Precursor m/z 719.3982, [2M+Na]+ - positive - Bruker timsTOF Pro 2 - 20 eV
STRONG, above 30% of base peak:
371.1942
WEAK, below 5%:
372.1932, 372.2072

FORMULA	C19H28N2O4
